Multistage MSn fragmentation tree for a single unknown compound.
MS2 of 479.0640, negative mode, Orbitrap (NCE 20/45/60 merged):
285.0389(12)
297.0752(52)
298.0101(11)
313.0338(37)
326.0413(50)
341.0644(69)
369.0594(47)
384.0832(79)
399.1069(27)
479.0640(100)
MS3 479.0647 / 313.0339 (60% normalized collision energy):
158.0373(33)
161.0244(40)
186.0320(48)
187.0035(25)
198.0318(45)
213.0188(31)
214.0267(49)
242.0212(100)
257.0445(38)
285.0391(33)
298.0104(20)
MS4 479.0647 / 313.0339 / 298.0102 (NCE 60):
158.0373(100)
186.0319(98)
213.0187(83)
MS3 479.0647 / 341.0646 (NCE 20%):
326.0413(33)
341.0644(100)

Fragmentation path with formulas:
C21H19O11S-, minus C3H6O4S gives C18H13O7-
Adduct	[M-H]-
Formula	C21H20O11S
Class	Organoheterocyclic compounds > Benzopyrans > 1-benzopyrans
Smiles	COc1c2c(c(O)c3c(=O)c4c(OC)c(OS(=O)(=O)O)ccc4oc13)C1CCCC(C)(O2)O1
